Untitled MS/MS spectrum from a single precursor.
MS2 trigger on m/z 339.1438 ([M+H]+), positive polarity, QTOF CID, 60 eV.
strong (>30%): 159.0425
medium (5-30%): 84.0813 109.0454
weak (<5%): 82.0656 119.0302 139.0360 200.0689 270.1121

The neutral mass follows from [M+H]+ as 339.1438 - 1.0073 = 338.1365 Da.
Of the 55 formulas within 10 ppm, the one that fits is C16H17F3N4O (+3.2 ppm, RDBE 9).
Diagnostic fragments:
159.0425 C8H6F3+, loss of C8H12N4O
84.0813 C5H10N+, loss of C11H8F3N3O
These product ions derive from O=C(Cc1ccc(C(F)(F)F)cc1)N1CCCC1Cn1ccnn1, molecular formula C16H17F3N4O.
